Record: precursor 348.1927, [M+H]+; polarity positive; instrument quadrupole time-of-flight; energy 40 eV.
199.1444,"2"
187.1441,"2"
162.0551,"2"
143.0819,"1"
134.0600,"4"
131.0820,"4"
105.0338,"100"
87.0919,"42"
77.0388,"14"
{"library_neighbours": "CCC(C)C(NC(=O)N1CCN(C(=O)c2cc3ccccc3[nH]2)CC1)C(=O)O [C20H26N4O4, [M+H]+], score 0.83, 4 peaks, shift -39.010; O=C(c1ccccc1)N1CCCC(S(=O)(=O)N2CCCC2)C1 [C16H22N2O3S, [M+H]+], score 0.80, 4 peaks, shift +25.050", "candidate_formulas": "C11H25N9O2S (+0.7 ppm), C17H30ClNO4 (-2.6 ppm), C18H25N3O4 (+2.6 ppm), C14H27FN5O2P (-9.3 ppm); 35 CHNOPSFCl formulas within 10 ppm", "formula": "C18H25N3O4", "fragments": "105.0338 C7H5O+, 87.0919 C4H11N2+, 77.0388 C6H5+", "name": "2-methylpropyl 4-[2-(phenylformamido)acetyl]piperazine-1-carboxylate", "smiles": "CC(C)COC(=O)N1CCN(C(=O)CNC(=O)c2ccccc2)CC1"}
